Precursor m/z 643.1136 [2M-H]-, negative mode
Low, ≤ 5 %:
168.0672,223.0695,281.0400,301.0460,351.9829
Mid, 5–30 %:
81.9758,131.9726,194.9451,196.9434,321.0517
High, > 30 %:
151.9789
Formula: C12H13F3N2O3S
Fragments: 151.9789 C4HF3NS-, 131.9726 C4F2NS-, 81.9758 C3NS-
Groups: carboxylic acid, amide, thiazole, trifluoromethyl
Smiles: CCC(NC(=O)C1CC1C(=O)O)c1nc(C(F)(F)F)cs1
Name: 2-({1-[4-(trifluoromethyl)-1,3-thiazol-2-yl]propyl}carbamoyl)cyclopropane-1-carboxylic acid
Instrument: Bruker timsTOF Pro 2
Collision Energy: 60 eV
Ccs: 241.4
